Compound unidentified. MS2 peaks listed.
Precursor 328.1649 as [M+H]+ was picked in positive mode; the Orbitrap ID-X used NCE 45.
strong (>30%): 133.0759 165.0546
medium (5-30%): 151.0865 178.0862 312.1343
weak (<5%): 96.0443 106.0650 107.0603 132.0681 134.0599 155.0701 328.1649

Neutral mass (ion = [M+H]+): 328.1649 - 1.0073 = 327.1576 Da.
Exam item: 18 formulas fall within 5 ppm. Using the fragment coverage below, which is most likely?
C13H22ClN7O +0.6 ppm, 69%
C12H22N7O2P +1.1 ppm, 69%
C16H23F2N3S -1.4 ppm, 88%
C18H21N3O3 -2.0 ppm, 100%
Under C18H21N3O3, m/z 178.0862 reads as C10H12NO2+; under C16H23F2N3S it has no valid formula.
Since C18H21N3O3 explains more fragment intensity than any rival, it was chosen (-2.0 ppm, RDBE 10).
Given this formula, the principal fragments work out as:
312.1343 C17H18N3O3+, loss of CH4
178.0862 C10H12NO2+, loss of C8H10N2O
165.0546 C9H9O3+, loss of C9H13N3
134.0599 C8H8NO+, loss of C10H14N2O2
133.0759 C8H9N2+, loss of C10H13NO3
107.0603 C6H7N2+, loss of C12H15NO3
Each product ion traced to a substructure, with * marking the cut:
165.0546 *C(=O)c1ccc(OC)c(OC)c1
133.0759 *C1CN(c2ccccn2)C1
Output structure COc1ccc(C(=O)N(C)C2CN(c3ccccn3)C2)cc1OC, formula C18H21N3O3.
